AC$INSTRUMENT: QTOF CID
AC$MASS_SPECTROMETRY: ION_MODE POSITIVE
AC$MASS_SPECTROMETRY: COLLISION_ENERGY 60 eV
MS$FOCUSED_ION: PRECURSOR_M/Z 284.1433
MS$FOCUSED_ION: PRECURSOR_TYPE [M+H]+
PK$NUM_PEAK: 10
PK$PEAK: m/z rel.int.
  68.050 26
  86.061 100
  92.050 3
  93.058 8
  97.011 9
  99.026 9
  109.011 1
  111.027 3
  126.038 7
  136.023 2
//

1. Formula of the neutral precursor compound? C13H21N3O2S
2. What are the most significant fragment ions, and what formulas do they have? 126.038 C6H8NS+; 99.026 C5H7S+; 97.011 C5H5S+; 86.061 C4H8NO+; 68.050 C4H6N+
3. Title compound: N-[2-(dimethylamino)-2-(thiophen-2-yl)ethyl]-4-hydroxypyrrolidine-2-carboxamide
4. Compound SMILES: CN(C)C(CNC(=O)C1CC(O)CN1)c1cccs1
